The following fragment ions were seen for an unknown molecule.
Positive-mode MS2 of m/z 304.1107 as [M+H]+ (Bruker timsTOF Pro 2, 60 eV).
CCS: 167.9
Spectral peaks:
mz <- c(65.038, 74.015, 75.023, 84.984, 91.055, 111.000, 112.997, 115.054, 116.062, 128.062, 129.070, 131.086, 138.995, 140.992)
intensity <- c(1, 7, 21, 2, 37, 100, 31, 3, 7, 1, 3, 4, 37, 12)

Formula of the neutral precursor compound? C17H18ClNO2
Does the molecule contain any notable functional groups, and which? amide, alcohol, benzene ring, aryl chloride
Molecular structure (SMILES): CC(NC(=O)c1ccccc1Cl)C(O)Cc1ccccc1
